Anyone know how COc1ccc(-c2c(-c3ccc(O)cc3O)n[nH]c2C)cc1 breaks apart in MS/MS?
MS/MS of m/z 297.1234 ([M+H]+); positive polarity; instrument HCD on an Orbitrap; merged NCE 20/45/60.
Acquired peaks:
<pre>
94.0647(40),
134.0598(48),
147.0677(85),
148.0391(46),
160.0754(49),
162.0912(40),
186.0913(47),
188.0943(45),
197.0707(65),
212.0945(102),
227.1181(164),
282.1001(61),
297.1236(999)
</pre>
